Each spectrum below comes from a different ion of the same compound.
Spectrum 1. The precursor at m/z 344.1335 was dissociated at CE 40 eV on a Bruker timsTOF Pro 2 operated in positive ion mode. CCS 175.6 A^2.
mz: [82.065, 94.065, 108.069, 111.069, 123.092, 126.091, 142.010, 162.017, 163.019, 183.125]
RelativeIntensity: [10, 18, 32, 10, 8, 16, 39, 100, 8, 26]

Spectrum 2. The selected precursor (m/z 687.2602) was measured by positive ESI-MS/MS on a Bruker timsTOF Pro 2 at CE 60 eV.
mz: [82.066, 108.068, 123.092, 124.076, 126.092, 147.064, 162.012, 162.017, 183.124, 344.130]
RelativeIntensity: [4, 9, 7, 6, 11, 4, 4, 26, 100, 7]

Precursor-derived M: 343.1262 from 344.1335 as [M+H]+, 343.1265 from 687.2602 as [2M+H]+.
- Which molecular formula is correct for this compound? C14H16F3N5O2
- Assign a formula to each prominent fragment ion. from the [2M+H]+ precursor, 183.124 C8H15N4O+, 123.092 C7H11N2+, 82.066 C5H8N+
- Molecular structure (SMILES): COC1CN(C(=O)c2c[nH]c(C(F)(F)F)c2)CC1c1cn(C)nn1
- Identify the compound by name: 4-[(3S,4S)-4-methoxy-1-[5-(trifluoromethyl)-1H-pyrrole-3-carbonyl]pyrrolidin-3-yl]-1-methyl-1H-1,2,3-triazole
